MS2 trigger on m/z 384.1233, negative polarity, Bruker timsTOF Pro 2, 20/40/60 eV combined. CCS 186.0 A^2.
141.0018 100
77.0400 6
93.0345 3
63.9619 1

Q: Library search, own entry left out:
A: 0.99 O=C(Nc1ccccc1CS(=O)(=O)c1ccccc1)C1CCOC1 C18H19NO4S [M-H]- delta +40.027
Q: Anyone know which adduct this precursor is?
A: [M+HCOO]-
Q: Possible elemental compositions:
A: C15H21N3O4S (-0.5 ppm), C15H18F5NO2 (-2.0 ppm), C12H22FN3O5S (-3.9 ppm), C7H21Cl2F2N9 (-4.1 ppm); 61 CHNOPSFCl formulas within 10 ppm
Q: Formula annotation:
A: C15H21N3O4S
Q: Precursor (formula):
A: C16H22N3O6S-
Q: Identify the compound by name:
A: 3-methyl-1-[2-(N-methylbenzenesulfonamido)acetyl]pyrrolidine-3-carboxamide
Q: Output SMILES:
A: CN(CC(=O)N1CCC(C)(C(N)=O)C1)S(=O)(=O)c1ccccc1
